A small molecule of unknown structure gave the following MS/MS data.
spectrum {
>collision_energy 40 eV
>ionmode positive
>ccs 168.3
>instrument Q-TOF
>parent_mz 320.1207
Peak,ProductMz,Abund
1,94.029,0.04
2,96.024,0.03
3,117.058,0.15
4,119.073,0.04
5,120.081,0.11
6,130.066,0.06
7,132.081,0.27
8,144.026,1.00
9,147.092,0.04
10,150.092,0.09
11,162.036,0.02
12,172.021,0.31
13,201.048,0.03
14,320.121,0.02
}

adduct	[M+H]+
formula	C16H15F2N3O2
smiles	O=C(c1ccc(OC(F)F)cn1)N1CCC(c2ccccn2)C1
